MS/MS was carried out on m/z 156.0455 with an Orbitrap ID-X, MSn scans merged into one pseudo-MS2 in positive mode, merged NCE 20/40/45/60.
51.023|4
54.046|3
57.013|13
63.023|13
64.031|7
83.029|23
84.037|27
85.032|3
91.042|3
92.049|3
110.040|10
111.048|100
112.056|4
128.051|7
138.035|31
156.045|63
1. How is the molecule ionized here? [M+H]+
2. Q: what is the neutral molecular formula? C7H6FNO2
3. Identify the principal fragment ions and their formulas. 138.035 C7H5FNO+; 111.048 C6H6FN+; 63.023 C5H3+
4. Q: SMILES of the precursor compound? O=C(O)Cc1cncc(F)c1
